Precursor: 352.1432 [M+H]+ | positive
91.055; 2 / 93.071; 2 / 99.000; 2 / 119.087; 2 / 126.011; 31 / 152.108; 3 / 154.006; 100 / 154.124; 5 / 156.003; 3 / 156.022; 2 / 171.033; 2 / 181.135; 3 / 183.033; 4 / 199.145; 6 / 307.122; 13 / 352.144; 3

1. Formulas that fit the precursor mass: C13H15F2N9O (-2.4 ppm), C17H22ClN3O3 (+2.7 ppm), C10H24F3N5OS2 (-4.3 ppm), C12H24F3NO5S (+9.1 ppm), C15H21ClF3N3O (+9.7 ppm); 65 CHNOPSFCl formulas within 10 ppm
2. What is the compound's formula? C17H22ClN3O3
3. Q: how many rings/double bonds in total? 8
4. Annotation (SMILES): Cc1c(Cl)cncc1C(=O)N1CCC(C2CCC(C(N)=O)O2)CC1
5. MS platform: Bruker timsTOF Pro 2
6. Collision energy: 40 eV
7. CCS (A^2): 177.3
